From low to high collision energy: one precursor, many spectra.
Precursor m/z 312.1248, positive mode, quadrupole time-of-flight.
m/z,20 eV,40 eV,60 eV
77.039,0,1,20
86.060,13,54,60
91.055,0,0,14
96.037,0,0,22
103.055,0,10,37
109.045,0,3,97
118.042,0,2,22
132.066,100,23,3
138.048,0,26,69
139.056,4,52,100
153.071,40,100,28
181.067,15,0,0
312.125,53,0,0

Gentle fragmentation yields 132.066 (C5H10NO3+) as the main ion, while stronger fragmentation makes 139.056 (C8H8FO+) the main ion.
The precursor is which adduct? [M+H]+. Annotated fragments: 181.067 C10H10FO2+, 153.071 C9H10FO+, 139.056 C8H8FO+, 138.048 C8H7FO+, 132.066 C5H10NO3+, 118.042 C8H6O+, 109.045 C7H6F+, 96.037 C6H5F+. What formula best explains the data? C15H18FNO5. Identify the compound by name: 4-[3-(2-fluoro-3-methoxyphenyl)propanoyl]morpholine-2-carboxylic acid. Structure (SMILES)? COc1cccc(CCC(=O)N2CCOC(C(=O)O)C2)c1F.
